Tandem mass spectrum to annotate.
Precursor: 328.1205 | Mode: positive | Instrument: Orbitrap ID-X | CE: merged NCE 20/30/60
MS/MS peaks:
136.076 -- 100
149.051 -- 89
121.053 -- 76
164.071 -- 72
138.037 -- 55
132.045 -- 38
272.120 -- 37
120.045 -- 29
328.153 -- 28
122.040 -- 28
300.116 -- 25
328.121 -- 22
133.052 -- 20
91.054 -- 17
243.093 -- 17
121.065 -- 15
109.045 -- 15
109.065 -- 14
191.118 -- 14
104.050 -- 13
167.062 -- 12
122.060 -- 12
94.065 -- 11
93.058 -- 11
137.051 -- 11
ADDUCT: [M+H]+
FORMULA: C16H14FN5O2
GROUPS: amide, methoxy, benzene ring, aryl fluoride
SMILES: COc1ccccc1NC(=O)Cn1nnc(-c2ccccc2F)n1
